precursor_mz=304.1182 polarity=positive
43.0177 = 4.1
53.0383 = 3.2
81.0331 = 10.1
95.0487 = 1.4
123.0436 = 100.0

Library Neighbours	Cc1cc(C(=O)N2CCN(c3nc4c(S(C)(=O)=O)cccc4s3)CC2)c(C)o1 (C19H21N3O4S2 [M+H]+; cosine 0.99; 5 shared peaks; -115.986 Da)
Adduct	[M+H]+
Candidate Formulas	C16H17NO5 (+0.8 ppm), C10H23Cl2N3O3 (-2.4 ppm), C8H21N3O7S (+3.0 ppm), C9H14F5N5O (-3.1 ppm), C9H15ClFN9 (-4.5 ppm); 18 CHNOPSFCl formulas within 5 ppm
Formula	C16H17NO5
Fragments	123.0436 C7H7O2+; 81.0331 C5H5O+; 53.0383 C4H5+; 43.0177 C2H3O+
Smiles	Cc1cc(C(=O)N2CC(Oc3cc(C)oc(=O)c3)C2)c(C)o1
Instrument	Orbitrap ID-X
Collision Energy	NCE 60
